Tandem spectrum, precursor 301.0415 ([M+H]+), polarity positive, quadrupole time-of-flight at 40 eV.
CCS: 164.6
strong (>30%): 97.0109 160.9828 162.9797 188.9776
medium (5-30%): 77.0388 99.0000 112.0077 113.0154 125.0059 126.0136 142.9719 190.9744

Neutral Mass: 300.0335
Formula: C12H13ClN2O3S
Fragments: 188.9776 C7H6ClO2S+, 160.9828 C6H6ClOS+, 142.9719 C6H4ClS+, 113.0154 C6H6Cl+, 77.0388 C6H5+
Diagnostic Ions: 77.0388 = phenyl
Smiles: c1nccn1S(=O)(=O)c1cc(Cl)c(C)cc1OCC
